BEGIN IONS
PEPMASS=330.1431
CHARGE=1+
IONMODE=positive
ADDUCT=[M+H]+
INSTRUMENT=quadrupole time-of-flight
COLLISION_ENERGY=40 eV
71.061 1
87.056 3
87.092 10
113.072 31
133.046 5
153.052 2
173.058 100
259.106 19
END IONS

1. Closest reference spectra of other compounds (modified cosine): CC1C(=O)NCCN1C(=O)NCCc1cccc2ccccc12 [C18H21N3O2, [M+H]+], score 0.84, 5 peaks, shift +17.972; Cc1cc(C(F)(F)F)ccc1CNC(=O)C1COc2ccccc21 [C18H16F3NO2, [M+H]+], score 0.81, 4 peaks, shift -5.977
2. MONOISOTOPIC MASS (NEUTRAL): 329.1351
3. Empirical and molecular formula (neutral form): C15H18F3N3O2
4. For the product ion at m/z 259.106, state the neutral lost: C3H5NO
5. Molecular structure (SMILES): Cc1cc(C(F)(F)F)ccc1CNC(=O)N1CCNC(=O)C1C
